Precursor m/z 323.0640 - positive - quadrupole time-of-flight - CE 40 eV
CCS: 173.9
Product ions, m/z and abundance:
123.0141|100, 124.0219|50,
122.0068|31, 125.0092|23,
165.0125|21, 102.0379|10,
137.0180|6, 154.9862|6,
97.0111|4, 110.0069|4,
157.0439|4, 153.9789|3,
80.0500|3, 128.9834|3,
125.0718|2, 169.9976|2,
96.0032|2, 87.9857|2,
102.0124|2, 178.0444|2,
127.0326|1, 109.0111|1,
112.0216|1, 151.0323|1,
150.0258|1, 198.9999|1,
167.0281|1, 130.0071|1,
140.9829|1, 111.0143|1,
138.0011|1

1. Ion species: [M+H]+
2. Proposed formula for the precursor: C13H15N4O2S2+
3. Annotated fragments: 165.0125 C7H5N2OS+, 157.0439 C6H9N2OS+, 137.0180 C6H5N2S+, 97.0111 C5H5S+
4. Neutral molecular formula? C13H14N4O2S2
5. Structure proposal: Cc1ccsc1-c1nnc(SCc2noc(C(C)C)n2)o1
